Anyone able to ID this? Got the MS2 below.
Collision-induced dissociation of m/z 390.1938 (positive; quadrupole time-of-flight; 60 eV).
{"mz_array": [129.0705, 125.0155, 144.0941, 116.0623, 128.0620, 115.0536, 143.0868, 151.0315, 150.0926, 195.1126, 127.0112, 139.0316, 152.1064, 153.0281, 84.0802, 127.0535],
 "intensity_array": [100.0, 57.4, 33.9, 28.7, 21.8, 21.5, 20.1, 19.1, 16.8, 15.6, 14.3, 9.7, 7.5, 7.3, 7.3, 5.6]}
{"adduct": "[M+H]+", "neutral_mass": "389.1870", "precursor_ion": "C21H29ClN3O2+", "fragments": "151.0315 C9H8Cl+, 144.0941 C11H12+, 143.0868 C11H11+, 129.0705 C10H9+, 128.0620 C10H8+, 125.0155 C7H6Cl+, 116.0623 C9H8+, 115.0536 C9H7+", "diagnostic_ions": "125.0155 = chlorobenzyl", "formula": "C21H28ClN3O2", "rdbe": "9", "groups": "lactam; urea; benzene ring; piperidine; aryl chloride", "smiles": "CC1CC1C(NC(=O)N1CCCCC1C1CNC(=O)C1)c1ccc(Cl)cc1"}
